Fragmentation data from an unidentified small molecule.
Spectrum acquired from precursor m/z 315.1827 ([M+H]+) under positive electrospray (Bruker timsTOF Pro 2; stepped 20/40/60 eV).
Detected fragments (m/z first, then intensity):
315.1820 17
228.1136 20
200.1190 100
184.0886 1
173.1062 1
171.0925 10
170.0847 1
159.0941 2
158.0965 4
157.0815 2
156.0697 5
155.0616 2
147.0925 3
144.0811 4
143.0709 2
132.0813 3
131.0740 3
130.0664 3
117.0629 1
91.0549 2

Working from [M+H]+: M = 315.1827 - 1.0073 = 314.1754 Da.
Candidates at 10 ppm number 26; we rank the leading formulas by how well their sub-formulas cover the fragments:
C17H22N4O2 +3.7 ppm, 98%
C10H19FN10O +8.6 ppm, 98%
C9H26N6O4S +5.7 ppm, 86%
Rather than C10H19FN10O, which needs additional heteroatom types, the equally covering C17H22N4O2 is selected (+3.7 ppm, RDBE 9).
Explained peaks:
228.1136 C13H14N3O+, loss of morpholine (C4H9NO)
200.1190 C12H14N3+, loss of C5H9NO2
171.0925 C11H11N2+, loss of C6H12N2O2
156.0697 C10H8N2+, loss of C7H15N2O2
Bond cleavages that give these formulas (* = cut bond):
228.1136 *C(=O)CNc1cc(C)n(-c2ccc(C)cc2)n1
200.1190 *CNc1cc(C)n(-c2ccc(C)cc2)n1
171.0925 *c1cc(C)n(-c2ccc(C)cc2)n1
Solution: 2-{[5-methyl-1-(4-methylphenyl)-1H-pyrazol-3-yl]amino}-1-(morpholin-4-yl)ethan-1-one (C17H22N4O2), SMILES Cc1ccc(-n2nc(NCC(=O)N3CCOCC3)cc2C)cc1.
